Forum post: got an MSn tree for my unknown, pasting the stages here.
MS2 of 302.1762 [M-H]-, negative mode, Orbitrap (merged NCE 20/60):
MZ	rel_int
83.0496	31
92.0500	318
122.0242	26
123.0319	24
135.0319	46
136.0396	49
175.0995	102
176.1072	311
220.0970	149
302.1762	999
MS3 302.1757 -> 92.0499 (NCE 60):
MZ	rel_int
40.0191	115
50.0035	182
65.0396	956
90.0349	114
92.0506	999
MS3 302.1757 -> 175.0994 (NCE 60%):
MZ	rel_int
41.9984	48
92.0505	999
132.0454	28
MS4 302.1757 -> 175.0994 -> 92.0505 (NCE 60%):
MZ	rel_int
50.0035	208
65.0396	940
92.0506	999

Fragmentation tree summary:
C18H24NO3- -(C12H18O3)-> C6H6N-
C18H24NO3- -(C7H11O2)-> C11H13NO- -(C5H7O)-> C6H6N-
Formula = C18H25NO3
Smiles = CCCCC(=O)Nc1ccc(C(=O)OC2CCCCC2)cc1
